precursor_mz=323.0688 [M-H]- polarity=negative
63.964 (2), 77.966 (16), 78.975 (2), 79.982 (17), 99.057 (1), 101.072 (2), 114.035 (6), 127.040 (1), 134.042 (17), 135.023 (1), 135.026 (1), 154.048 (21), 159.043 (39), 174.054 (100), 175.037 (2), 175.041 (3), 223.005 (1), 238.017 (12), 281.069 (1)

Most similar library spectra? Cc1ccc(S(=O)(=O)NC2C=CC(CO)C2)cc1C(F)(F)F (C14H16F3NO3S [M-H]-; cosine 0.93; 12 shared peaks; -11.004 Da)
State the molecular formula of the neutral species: C12H15F3N2O3S
Precursor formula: C12H14F3N2O3S-
What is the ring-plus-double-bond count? 5
Substance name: N-{2-[4-methyl-3-(trifluoromethyl)benzenesulfonamido]ethyl}acetamide
SMILES: c1c(S(=O)(=O)NCCNC(C)=O)ccc(C)c1C(F)(F)F
Which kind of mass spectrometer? Bruker timsTOF Pro 2
Collision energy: 60 eV
Collision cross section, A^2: 170.6
